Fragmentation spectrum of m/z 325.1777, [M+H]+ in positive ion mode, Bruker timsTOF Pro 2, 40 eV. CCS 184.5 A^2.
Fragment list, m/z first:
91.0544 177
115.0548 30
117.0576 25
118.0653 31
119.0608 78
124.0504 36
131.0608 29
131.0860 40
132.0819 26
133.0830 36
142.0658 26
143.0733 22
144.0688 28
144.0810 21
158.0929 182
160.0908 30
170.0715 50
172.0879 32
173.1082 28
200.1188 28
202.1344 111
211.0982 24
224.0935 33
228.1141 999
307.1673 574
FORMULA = C17H20N6O
NAME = 5-methyl-N-(1-methyl-1H-pyrazol-3-yl)-1-[2-(propan-2-yl)phenyl]-1H-1,2,4-triazole-3-carboxamide
SMILES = Cc1nc(C(=O)Nc2ccn(C)n2)nn1-c1ccccc1C(C)C
